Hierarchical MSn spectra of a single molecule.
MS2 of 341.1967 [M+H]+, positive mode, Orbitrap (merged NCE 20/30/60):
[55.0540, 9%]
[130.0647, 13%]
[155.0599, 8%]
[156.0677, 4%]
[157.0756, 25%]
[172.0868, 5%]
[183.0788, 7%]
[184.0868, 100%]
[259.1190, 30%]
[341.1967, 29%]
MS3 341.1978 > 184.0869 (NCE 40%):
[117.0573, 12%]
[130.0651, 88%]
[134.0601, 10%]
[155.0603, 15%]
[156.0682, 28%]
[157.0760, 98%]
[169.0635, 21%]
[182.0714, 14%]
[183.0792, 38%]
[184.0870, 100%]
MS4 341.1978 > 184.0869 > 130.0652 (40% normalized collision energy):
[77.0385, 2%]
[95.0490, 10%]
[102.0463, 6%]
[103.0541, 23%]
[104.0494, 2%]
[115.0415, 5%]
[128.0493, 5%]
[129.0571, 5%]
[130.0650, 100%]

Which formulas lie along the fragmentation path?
C19H25N4O2+ -(C8H15NO2)-> C11H10N3+ -(C2H2N2)-> C9H8N+
1. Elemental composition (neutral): C19H24N4O2
2. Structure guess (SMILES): O=C(COC1CCCCC1)N1CCc2[nH]cnc2C1c1cccnc1
